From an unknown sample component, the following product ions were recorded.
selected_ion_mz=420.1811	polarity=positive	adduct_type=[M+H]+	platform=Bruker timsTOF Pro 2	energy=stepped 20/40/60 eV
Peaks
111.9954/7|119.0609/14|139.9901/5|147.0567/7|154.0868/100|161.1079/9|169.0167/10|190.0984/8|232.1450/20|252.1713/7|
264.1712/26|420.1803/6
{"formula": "C20H26ClN5O3", "smiles": "COCCN1C(=O)CC(CNC(=O)c2cc(Cl)ccn2)C1c1cnn(C(C)C)c1"}
